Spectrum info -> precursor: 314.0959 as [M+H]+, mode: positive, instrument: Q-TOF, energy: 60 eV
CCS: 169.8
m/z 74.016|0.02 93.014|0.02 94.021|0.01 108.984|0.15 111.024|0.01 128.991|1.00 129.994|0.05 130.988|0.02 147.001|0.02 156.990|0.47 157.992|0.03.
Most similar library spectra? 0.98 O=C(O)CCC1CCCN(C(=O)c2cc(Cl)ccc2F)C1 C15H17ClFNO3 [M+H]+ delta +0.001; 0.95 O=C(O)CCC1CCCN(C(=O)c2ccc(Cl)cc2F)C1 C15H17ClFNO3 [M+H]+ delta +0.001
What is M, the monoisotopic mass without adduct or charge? 313.0881
Formula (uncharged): C15H17ClFNO3
Substructures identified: carboxylic acid; amide; benzene ring; aryl fluoride; aryl chloride
Q: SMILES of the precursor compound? C1CCN(C(=O)c2cc(F)cc(Cl)c2)CCC1CC(=O)O
